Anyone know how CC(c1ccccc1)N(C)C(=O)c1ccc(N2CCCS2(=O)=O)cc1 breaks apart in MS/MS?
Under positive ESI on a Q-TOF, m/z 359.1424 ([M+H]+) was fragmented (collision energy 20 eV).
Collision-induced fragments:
359.143,"8.5" C19H23N2O3S+;257.078,"6.2";255.080,"100.0";224.038,"3.0" C10H10NO3S+;105.071,"16.5" C8H9+
Ion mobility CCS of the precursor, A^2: 189.7
